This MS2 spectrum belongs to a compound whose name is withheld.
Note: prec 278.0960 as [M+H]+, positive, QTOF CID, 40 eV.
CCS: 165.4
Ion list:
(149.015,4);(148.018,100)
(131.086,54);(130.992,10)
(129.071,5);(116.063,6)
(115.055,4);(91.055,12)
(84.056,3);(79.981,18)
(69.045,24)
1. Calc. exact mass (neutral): 277.0885
2. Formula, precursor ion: C13H16N3O2S+
3. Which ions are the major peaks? 131.086 C10H11+; 130.992 C3H3N2O2S+; 129.071 C10H9+; 116.063 C9H8+; 115.055 C9H7+; 91.055 C7H7+; 79.981 H2NO2S+; 69.045 C3H5N2+
4. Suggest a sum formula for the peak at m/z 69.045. C3H5N2+
5. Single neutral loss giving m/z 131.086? C3H5N3O2S
6. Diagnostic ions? 91.055 = benzyl/tropylium
7. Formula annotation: C13H15N3O2S
8. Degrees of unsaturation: 8
9. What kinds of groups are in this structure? sulfonamide, benzene ring, pyrazole
10. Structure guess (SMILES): Cc1ccc2c(c1)CCC2NS(=O)(=O)c1cn[nH]c1
11. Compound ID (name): N-(5-methyl-2,3-dihydro-1H-inden-1-yl)-1H-pyrazole-4-sulfonamide
